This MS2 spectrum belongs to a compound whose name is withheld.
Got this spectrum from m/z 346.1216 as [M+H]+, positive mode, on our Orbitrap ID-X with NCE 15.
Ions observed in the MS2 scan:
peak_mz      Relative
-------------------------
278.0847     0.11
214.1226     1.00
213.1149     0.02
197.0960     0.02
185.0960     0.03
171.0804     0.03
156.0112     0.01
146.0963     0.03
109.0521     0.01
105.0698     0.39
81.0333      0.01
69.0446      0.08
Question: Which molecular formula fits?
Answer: C17H19N3O3S
Question: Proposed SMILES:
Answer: Cc1cccc(CS(=O)(=O)NCC(c2ccco2)n2cccn2)c1
